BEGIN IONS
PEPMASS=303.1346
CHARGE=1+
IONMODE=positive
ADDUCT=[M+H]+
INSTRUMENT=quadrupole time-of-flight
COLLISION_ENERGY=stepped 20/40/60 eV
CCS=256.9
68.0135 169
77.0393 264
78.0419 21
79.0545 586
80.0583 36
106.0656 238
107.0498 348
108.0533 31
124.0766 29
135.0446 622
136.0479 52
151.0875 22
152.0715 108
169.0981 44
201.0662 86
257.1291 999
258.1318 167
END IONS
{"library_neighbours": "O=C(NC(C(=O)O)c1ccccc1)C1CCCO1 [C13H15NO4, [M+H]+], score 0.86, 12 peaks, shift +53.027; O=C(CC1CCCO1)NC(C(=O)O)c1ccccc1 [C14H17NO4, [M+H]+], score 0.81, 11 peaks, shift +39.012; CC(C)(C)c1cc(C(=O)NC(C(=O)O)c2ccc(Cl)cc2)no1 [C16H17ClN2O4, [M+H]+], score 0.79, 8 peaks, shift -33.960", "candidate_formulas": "C16H18N2O4 (+2.2 ppm), C19H17F3 (-3.0 ppm), C13H25ClF2OS (-3.1 ppm), C15H23ClO4 (-3.9 ppm), C12H22F3O3P (+4.8 ppm); 40 CHNOPSFCl formulas within 10 ppm", "formula": "C16H18N2O4", "precursor_ion": "C16H19N2O4+", "fragments": "257.1291 C15H17N2O2+; 135.0446 C8H7O2+; 107.0498 C7H7O+; 79.0545 C6H7+; 77.0393 C6H5+", "diagnostic_ions": "77.0393 = phenyl", "rdbe": "9", "groups": "carboxylic acid, amide, benzene ring", "smiles": "O=C(NC(C(=O)O)c1ccccc1)c1cc(C(C)CC)no1", "name": "(2S)-2-{[3-(butan-2-yl)-1,2-oxazol-5-yl]formamido}-2-phenylacetic acid"}
